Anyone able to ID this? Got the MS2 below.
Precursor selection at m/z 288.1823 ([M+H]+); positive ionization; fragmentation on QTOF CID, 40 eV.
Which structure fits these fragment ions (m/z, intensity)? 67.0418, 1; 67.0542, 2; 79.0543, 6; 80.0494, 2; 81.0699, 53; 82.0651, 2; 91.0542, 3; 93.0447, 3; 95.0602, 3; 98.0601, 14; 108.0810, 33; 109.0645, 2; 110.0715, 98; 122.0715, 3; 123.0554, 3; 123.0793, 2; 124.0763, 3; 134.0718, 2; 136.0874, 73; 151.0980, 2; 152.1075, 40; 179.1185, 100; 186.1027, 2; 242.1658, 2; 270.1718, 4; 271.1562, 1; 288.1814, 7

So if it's [M+H]+, the molecule itself is 288.1823 - 1.0073 = 287.1750 Da.
Tolerance 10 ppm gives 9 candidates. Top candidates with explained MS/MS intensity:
C15H21N5O +1.4 ppm, 100%
C12H22FN5O2 -2.5 ppm, 99%
C13H26N3O2P -4.3 ppm, 99%
C14H26ClN3O -4.9 ppm, 59%
C14H25NO5 +6.1 ppm, 75%
Tied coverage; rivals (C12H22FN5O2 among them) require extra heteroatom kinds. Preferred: C15H21N5O, +1.4 ppm, RDBE 8.
Diagnostic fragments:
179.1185 C10H15N2O+, loss of C5H7N3
152.1075 C9H14NO+, loss of C6H8N4
136.0874 C7H10N3+, loss of C8H12N2O
110.0715 C5H8N3+, loss of C10H14N2O
81.0699 C6H9+, loss of C9H13N5O
The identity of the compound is Cc1ccc(NCCNC(=O)C2(C#N)CCCCC2)nn1, formula C15H21N5O.
